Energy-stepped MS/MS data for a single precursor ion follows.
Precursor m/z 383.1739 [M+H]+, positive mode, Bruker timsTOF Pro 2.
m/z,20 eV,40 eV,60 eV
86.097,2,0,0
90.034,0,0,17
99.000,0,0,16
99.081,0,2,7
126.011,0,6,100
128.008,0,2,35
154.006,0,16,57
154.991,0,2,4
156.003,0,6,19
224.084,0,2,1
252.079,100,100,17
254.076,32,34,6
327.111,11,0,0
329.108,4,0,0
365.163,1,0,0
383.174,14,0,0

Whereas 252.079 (C13H15ClNO2+) is the most intense fragment under gentle conditions, 126.011 (C6H5ClN+) prevails under harsh ones.
For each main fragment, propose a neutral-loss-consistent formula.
327.111 C15H20ClN2O4+, 252.079 C13H15ClNO2+, 154.006 C7H5ClNO+, 126.011 C6H5ClN+, 90.034 C6H4N+
Based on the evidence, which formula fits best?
C19H27ClN2O4
Top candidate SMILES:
O=C(O)CN(C(=O)c1cc(NC(=O)CC(C)(C)C)ccc1Cl)C(C)CC
